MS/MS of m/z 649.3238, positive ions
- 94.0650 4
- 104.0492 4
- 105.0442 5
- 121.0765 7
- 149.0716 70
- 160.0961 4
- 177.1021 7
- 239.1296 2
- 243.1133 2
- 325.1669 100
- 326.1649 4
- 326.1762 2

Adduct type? [2M+H]+
Mass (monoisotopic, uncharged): 324.1586
Q: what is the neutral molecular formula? C18H20N4O2
Formula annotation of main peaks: 325.1669 C18H21N4O2+, 149.0716 C8H9N2O+, 121.0765 C7H9N2+
Translate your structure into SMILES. CC1CN(C(=O)C2CC2c2cnn(C)c2)c2ccccc2NC1=O
MS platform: Bruker timsTOF Pro 2
Collision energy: stepped 20/40/60 eV
CCS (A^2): 250.4
